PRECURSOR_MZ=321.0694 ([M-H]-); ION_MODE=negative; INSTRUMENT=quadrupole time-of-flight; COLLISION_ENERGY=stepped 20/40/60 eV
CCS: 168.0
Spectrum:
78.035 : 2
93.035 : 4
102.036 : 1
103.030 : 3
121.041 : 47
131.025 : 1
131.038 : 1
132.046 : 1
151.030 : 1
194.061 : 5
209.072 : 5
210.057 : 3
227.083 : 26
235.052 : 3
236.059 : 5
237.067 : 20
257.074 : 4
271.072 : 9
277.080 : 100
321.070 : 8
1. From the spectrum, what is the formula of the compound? C15H12F2N2O4
2. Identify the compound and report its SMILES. O=C(NCc1ccccc1OC(F)F)c1ccc(C(=O)O)nc1
